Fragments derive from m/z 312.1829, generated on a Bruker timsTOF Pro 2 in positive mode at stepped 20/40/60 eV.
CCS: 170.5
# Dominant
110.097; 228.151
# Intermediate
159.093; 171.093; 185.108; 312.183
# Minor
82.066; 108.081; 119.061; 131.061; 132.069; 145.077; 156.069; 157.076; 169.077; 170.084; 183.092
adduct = [M+H]+
formula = C17H21N5O
smiles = Cc1noc(C(C)N2CCC(c3nc4ccccc4[nH]3)CC2)n1
name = 2-{1-[1-(3-methyl-1,2,4-oxadiazol-5-yl)ethyl]piperidin-4-yl}-1H-1,3-benzodiazole
